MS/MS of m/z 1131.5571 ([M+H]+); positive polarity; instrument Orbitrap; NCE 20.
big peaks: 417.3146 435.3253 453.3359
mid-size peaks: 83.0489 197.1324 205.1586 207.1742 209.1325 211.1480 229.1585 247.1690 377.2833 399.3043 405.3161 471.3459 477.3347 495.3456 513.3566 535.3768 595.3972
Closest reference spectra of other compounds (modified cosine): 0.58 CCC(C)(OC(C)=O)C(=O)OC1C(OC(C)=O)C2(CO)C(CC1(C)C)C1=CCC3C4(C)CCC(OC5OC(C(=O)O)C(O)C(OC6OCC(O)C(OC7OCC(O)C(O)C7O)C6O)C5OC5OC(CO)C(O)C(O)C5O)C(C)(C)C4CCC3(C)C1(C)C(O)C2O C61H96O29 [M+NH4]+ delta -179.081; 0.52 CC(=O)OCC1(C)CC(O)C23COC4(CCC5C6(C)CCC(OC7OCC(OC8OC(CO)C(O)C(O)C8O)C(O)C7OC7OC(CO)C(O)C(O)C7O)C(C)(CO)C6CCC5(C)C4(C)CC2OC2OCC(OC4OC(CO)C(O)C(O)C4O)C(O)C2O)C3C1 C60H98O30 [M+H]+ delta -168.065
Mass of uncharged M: 1130.5509
Molecular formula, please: C55H86O24
Product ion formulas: 595.3972 C37H55O6+; 513.3566 C32H49O5+; 495.3456 C32H47O4+; 471.3459 C30H47O4+; 83.0489 C5H7O+
NP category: Terpenoids / Triterpenoids
Give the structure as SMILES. CC=C(C)C(=O)OC1C(O)C2(COC(C)=O)C(O)CC3(C)C(=CCC4C5(C)CCC(OC6OC(C(=O)O)C(OC7OC(CO)C(O)C(O)C7O)C(O)C6OC6OC(CO)C(O)C(O)C6O)C(C)(CO)C5CCC43C)C2CC1(C)C
Associated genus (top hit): Aesculus
